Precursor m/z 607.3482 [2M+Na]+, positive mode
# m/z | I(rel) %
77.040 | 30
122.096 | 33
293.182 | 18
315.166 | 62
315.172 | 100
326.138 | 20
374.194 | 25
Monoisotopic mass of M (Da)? 292.1787
What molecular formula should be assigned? C16H24N2O3
Key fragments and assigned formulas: 122.096 C8H12N+; 77.040 C6H5+
Structural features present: amide, methoxy, pyridine
SMILES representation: COC(C)(CNC(=O)c1cc(O)nc(C(C)C)c1)C1CC1
Name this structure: N-(2-cyclopropyl-2-methoxypropyl)-2-hydroxy-6-(propan-2-yl)pyridine-4-carboxamide
MS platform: Bruker timsTOF Pro 2
Which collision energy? 20/40/60 eV combined
CCS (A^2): 237.9
